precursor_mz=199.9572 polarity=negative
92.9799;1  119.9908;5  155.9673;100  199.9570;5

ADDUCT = [M-H]-
CANDIDATE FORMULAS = C4H2ClF2NO4 (+2.2 ppm), C6H4NO3PS (-2.4 ppm), C7H4ClNO2S (-3.2 ppm)
FORMULA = C7H4ClNO2S
PRECURSOR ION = C7H3ClNO2S-
FRAGMENTS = 155.9673 C6H3ClNS-; 119.9908 C6H2NS-
SMILES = O=C(O)c1cc2cc(Cl)sc2[nH]1
INSTRUMENT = Orbitrap ID-X
COLLISION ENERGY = NCE 30
